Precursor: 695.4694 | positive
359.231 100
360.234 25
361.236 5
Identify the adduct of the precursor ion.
[2M+Na]+
Best-fit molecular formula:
C19H32N2O3
Which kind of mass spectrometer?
Bruker timsTOF Pro 2
Energy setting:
20 eV
CCS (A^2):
262.4
